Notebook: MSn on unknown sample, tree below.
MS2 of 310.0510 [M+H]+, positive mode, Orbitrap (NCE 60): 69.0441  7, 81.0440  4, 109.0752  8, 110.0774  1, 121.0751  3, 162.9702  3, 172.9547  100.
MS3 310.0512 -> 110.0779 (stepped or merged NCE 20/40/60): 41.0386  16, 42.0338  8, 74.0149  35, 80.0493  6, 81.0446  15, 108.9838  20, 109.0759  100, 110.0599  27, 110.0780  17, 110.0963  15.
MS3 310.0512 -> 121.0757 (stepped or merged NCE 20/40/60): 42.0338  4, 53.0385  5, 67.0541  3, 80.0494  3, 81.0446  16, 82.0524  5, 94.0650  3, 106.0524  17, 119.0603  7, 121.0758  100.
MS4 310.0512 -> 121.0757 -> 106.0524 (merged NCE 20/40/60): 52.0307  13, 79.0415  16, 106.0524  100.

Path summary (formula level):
C14H14Cl2N3O+ -(C7H5Cl2NO)-> C7H9N2+ -(CH3)-> C6H6N2+
{"formula": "C14H13Cl2N3O", "smiles": "O=C(c1ccc(Cl)cc1Cl)N1CC(Cn2ccnc2)C1", "name": "1-{[1-(2,4-dichlorobenzoyl)azetidin-3-yl]methyl}-1H-imidazole"}
